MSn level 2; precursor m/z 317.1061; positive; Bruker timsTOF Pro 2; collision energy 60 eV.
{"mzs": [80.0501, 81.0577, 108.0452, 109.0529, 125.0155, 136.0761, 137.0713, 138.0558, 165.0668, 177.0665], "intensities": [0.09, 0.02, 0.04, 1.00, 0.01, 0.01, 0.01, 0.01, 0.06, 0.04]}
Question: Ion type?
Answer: [M+H]+
Question: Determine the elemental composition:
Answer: C17H17ClN2O2
Question: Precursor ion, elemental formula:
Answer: C17H18ClN2O2+
Question: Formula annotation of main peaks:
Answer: 177.0665 C9H9N2O2+, 108.0452 C6H6NO+, 80.0501 C5H6N+
Question: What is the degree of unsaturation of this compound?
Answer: 10
Question: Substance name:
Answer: 4-{3-[(2-chlorophenyl)methyl]azetidine-1-carbonyl}-1-methyl-1,2-dihydropyridin-2-one
Question: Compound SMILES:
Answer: Cn1ccc(C(=O)N2CC(Cc3ccccc3Cl)C2)cc1=O
